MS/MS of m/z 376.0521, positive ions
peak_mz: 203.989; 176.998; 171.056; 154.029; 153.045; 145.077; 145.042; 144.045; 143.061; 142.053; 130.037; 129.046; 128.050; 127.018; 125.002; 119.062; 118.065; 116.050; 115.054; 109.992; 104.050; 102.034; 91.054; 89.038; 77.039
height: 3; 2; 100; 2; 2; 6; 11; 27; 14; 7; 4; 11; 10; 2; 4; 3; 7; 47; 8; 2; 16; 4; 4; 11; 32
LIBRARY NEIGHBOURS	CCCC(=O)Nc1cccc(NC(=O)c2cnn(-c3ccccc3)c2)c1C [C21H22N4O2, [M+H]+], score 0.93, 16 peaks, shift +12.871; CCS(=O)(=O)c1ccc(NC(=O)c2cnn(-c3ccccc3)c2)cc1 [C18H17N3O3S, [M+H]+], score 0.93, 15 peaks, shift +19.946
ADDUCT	[M+H]+
NEUTRAL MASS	375.0444
FORMULA	C17H14ClN3O3S
DIAGNOSTIC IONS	77.039 = phenyl
SMILES	CS(=O)(=O)c1cc(NC(=O)c2cnn(-c3ccccc3)c2)ccc1Cl
INSTRUMENT	Bruker timsTOF Pro 2
COLLISION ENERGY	60 eV
CCS	180.2
